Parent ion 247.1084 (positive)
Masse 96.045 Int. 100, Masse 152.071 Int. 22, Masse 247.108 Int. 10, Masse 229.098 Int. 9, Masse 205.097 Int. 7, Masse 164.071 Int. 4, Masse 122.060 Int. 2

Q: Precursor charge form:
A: [M+H]+
Q: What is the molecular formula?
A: C13H14N2O3
Q: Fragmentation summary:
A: 229.098 C13H13N2O2+; 205.097 C11H13N2O2+; 164.071 C9H10NO2+; 152.071 C8H10NO2+; 96.045 C5H6NO+
Q: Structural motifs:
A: amide, benzene ring
Q: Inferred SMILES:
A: CC(=O)Nc1ccc(OCc2ncc(C)o2)cc1
Q: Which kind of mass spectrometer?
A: Bruker timsTOF Pro 2
Q: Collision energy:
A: 20 eV
Q: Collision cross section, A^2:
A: 154.2
